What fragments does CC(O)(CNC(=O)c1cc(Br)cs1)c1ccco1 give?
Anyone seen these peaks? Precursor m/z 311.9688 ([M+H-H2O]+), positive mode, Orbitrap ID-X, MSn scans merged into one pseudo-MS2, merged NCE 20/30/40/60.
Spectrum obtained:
- S [above 30% of base peak]: 81.987,188.900
- M [5-30%]: 99.998,116.933,160.905,311.969
- W [below 5%]: 283.974
